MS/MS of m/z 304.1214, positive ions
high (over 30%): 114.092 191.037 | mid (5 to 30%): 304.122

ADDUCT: [M+H]+
CANDIDATE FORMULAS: C8H20Cl2FN7 (0.0 ppm), C11H15F2N5O3 (-0.6 ppm), C16H18ClN3O (+0.9 ppm), C10H19F2NO7 (+3.8 ppm), C15H23Cl2NO (-5.1 ppm); 38 CHNOPSFCl formulas within 10 ppm
FORMULA: C16H18ClN3O
GROUPS: alcohol; tertiary amine; benzene ring; piperidine; pyrazole; aryl chloride
SMILES: OC12CC1CCN(Cc1c[nH]nc1-c1cccc(Cl)c1)C2
NAME: rac-(1R,6R)-3-{[3-(3-chlorophenyl)-1H-pyrazol-4-yl]methyl}-3-azabicyclo[4.1.0]heptan-1-ol
INSTRUMENT: Bruker timsTOF Pro 2
COLLISION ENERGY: 20 eV
CCS: 167.1
